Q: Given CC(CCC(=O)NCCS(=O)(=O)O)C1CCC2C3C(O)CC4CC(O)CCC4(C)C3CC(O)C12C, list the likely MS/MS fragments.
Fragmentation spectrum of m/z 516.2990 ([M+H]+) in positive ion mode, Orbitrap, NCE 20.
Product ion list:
126.0215 ... 0.047 = C2H8NO3S+
319.2422 ... 0.074
337.2524 ... 0.411 = C24H33O+
462.2666 ... 1.000 = C26H40NO4S+
480.2775 ... 0.135 = C26H42NO5S+
